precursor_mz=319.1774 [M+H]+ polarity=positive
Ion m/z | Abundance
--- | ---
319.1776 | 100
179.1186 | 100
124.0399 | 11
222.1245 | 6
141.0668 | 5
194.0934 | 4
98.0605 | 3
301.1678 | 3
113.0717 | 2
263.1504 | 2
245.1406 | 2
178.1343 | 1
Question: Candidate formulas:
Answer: C16H22N4O3 (+2.9 ppm), C10H24F2N4O5 (-4.3 ppm), C13H23F5N2O (-9.2 ppm); 24 CHNOPSFCl formulas within 10 ppm
Question: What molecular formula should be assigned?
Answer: C16H22N4O3
Question: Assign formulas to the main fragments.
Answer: 222.1245 C11H16N3O2+, 179.1186 C10H15N2O+, 124.0399 C6H6NO2+
Question: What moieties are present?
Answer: amide
Question: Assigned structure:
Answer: CCc1nnc(CC2CCC(NC(=O)c3nc(C)oc3C)C2)o1
Question: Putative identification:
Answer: N-[(1S,3R)-3-[(5-ethyl-1,3,4-oxadiazol-2-yl)methyl]cyclopentyl]-2,5-dimethyl-1,3-oxazole-4-carboxamide
Question: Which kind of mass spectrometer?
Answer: Bruker timsTOF Pro 2
Question: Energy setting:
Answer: 20 eV
Question: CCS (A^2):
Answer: 177.0
